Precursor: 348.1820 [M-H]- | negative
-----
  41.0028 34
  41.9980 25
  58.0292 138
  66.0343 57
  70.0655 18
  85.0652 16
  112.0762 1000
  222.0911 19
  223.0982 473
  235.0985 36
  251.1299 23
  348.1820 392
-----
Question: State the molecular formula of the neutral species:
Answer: C20H23N5O
Question: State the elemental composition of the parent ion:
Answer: C20H22N5O-
Question: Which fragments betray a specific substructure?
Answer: 41.9980 = cyanate
Question: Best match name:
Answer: N-(CYCLOPROPYLMETHYL)-3-{[2-(4-METHYLPHENYL)IMIDAZO[1,2-A]PYRAZIN-3-YL]AMINO}PROPANAMIDE
Question: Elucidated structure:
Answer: Cc1ccc(-c2nc3cnccn3c2NCCC(=O)NCC2CC2)cc1
Question: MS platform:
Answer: Orbitrap ID-X
Question: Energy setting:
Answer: merged NCE 20/30/60
